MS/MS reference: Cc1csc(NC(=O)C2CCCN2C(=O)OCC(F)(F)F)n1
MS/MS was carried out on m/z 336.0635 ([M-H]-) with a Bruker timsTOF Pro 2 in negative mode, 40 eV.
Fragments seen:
68.9956|0.18 (CF3-);
98.0069|0.05 (C4H4NS-);
99.0065|0.20 (C2H2F3O-);
113.0180|0.14 (C4H5N2S-);
124.0222|0.03;
136.0157|0.07;
136.0519|0.19;
138.9972|0.10 (C5H3N2OS-);
164.0460|0.07;
165.0134|0.07 (C7H5N2OS-);
180.0240|0.04 (C7H6N3OS-);
193.0438|0.21 (C9H9N2OS-);
208.0186|1.00 (C8H6N3O2S-);
208.0548|0.22 (C9H10N3OS-)
